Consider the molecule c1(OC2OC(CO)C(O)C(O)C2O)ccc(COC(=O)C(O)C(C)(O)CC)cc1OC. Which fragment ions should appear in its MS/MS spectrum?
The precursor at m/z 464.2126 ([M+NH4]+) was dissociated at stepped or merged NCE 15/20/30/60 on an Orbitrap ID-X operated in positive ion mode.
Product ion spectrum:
Mass & RelativeIntensity \\
122.036 & 0.051 \\
137.060 & 1.000 \\
